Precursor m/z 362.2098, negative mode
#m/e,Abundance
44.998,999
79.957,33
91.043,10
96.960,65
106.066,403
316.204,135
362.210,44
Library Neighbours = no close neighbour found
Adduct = [M+HCOO]-
Formula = C18H27N3O2
Smiles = C1CC(NC(=O)Nc2cccc(C)c2)CCN1CC1CCOC1
Instrument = Orbitrap ID-X, MSn scans merged into one pseudo-MS2
Collision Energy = merged NCE 15/20/40/60
